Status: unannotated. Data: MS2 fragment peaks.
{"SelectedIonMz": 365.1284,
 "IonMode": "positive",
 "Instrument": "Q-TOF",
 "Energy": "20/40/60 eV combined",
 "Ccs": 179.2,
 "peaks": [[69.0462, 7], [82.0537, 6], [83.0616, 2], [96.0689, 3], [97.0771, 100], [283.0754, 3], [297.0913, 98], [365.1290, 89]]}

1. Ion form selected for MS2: [M+H]+
2. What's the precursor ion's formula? C16H21N4O4S+
3. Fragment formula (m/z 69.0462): C3H5N2+
4. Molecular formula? C16H20N4O4S
5. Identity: 4-(2,3-dihydro-1,4-benzodioxine-5-sulfonyl)-2-(1H-imidazol-2-yl)-1-methylpiperazine
6. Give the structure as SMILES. CN1CCN(S(=O)(=O)c2cccc3c2OCCO3)CC1c1ncc[nH]1
